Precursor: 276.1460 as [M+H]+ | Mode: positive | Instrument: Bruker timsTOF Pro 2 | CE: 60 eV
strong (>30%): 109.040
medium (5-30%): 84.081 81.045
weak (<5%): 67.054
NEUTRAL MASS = 275.1382
FORMULA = C13H17N5O2
FRAGMENTS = 109.040 C5H5N2O+, 84.081 C5H10N+, 81.045 C4H5N2+
SMILES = Cc1c[nH]nc1C(=O)NC1CCCC1Oc1cn[nH]c1
